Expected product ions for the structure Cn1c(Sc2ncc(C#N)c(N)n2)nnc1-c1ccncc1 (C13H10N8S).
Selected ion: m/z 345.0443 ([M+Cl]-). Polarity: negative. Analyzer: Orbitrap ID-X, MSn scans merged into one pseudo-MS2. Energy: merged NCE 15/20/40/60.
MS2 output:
| m/z | rel. int. |
|---|---|
| 57.9754 | 78 |
| 65.0143 | 2 |
| 66.0097 | 3 |
| 76.0066 | 3 |
| 90.0097 | 15 |
| 92.0253 | 4 |
| 103.0175 | 5 |
| 117.0205 | 25 |
| 148.0101 | 4 |
| 159.0676 | 27 |
| 160.0626 | 4 |
| 176.0161 | 8 |
| 191.0395 | 51 |
| 235.0609 | 3 |
| 250.0844 | 38 |
| 309.0675 | 100 |
